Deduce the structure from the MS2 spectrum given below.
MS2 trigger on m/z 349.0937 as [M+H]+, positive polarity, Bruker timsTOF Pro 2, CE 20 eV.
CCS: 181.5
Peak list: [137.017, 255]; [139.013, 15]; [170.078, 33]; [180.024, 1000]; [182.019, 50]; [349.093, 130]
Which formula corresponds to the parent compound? C16H14F2N4OS. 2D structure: O=C(NCc1cn2ccsc2n1)N1CCc2c(F)cc(F)cc2C1.
